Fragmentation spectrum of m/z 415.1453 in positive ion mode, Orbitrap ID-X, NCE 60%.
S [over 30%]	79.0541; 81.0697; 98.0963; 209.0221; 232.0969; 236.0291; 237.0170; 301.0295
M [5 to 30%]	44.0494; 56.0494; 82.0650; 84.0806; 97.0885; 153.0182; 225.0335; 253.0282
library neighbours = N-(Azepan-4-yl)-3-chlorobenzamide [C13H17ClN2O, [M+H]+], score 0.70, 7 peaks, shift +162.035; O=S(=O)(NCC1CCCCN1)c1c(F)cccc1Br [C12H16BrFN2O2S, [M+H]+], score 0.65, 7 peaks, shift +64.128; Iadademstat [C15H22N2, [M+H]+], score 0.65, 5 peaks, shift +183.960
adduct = [M+H]+
candidate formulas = C17H20F6N2O3 (+0.5 ppm), C14H25Cl2F5N4 (+0.9 ppm), C17H23FN4O5S (+1.7 ppm); 96 CHNOPSFCl formulas within 5 ppm
formula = C17H20F6N2O3
fragments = 301.0295 C11H7F6O3+, 98.0963 C6H12N+, 81.0697 C6H9+
diagnostic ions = 84.0806 = tetrahydropyridinium (piperidine type)
class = Benzenoids > Benzene and substituted derivatives > Benzoic acids and derivatives
name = flecainide
smiles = O=C(NCC1CCCCN1)c1cc(OCC(F)(F)F)ccc1OCC(F)(F)F
